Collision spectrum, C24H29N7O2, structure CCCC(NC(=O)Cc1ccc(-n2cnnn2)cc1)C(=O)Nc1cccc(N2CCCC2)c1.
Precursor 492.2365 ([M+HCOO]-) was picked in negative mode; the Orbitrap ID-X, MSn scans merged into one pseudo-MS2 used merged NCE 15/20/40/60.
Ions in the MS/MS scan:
41.9984 191 CNO-
122.0609 63 C7H8NO-
129.0455 143 C8H5N2-
133.0772 33 C8H9N2-
157.0405 73
159.0674 67 C8H7N4-
161.1082 766 C10H13N2-
170.0485 108
185.0466 153 C9H5N4O-
213.1033 117 C13H13N2O-
256.1090 71 C14H14N3O2-
260.1766 999 C15H22N3O-
284.1151 284 C14H14N5O2-
286.1559 560 C16H20N3O2-
418.2252 52
446.2314 782 C24H28N7O2-
